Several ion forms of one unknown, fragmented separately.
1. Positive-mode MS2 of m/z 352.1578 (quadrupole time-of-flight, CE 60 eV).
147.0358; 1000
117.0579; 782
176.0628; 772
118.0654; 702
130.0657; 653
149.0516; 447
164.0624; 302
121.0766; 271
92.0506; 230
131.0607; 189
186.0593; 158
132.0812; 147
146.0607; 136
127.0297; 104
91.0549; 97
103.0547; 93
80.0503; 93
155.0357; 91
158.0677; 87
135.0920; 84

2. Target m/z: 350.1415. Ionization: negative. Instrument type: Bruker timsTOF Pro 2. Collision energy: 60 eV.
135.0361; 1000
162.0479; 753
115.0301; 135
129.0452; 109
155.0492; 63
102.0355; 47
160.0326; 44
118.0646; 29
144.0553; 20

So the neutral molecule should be 351.1505 from 352.1578 as [M+H]+; 351.1488 from 350.1415 as [M-H]-.
Q: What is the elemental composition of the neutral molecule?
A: C19H18FN5O
Q: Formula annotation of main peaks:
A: from the [M+H]+ precursor, 176.0628 C9H7FN3+; 164.0624 C8H7FN3+; 149.0516 C8H6FN2+; 147.0358 C8H4FN2+; 118.0654 C8H8N+
Q: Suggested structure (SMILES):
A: CN1C(=O)CC(CNc2ncnc3cccc(F)c23)C1c1cccnc1
